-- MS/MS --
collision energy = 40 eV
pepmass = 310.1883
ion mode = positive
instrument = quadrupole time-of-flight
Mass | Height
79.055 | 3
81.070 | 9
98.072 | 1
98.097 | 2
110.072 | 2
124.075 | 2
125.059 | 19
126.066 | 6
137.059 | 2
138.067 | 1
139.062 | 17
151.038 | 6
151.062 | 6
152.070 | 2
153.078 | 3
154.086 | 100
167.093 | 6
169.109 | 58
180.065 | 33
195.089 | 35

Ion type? [M+H]+. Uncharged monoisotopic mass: 309.1801. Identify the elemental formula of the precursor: C14H24N5O3+. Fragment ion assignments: 195.089 C8H11N4O2+; 169.109 C7H13N4O+; 139.062 C5H7N4O+; 125.059 C7H9O2+; 81.070 C6H9+. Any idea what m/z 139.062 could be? C5H7N4O+. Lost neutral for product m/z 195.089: C6H13NO. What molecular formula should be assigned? C14H23N5O3. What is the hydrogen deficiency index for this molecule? 6. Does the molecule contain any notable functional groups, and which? alcohol, methoxy, aniline nitrogen, urea, pyrimidine. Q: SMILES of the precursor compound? COc1ncnc(N(C)C)c1NC(=O)NC1CCCCC1O.
